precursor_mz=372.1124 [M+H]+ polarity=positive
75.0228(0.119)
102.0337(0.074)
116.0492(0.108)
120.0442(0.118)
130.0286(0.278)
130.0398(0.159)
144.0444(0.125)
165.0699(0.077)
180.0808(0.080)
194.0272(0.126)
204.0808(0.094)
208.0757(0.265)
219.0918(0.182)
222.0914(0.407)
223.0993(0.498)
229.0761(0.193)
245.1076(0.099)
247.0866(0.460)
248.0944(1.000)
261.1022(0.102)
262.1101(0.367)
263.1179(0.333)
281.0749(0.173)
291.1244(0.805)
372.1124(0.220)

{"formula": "C17H17N5O3S", "fragments": "291.1244 C17H15N4O+, 223.0993 C15H13NO+, 222.0914 C15H12NO+, 194.0272 C9H8NO2S+, 144.0444 C9H6NO+", "smiles": "Cc1cc(S(N)(=O)=O)cc(NC(=O)c2cccc(-n3ccnn3)c2)c1C", "instrument": "Orbitrap ID-X, MSn scans merged into one pseudo-MS2", "collision_energy": "stepped or merged NCE 20/30/40/60"}
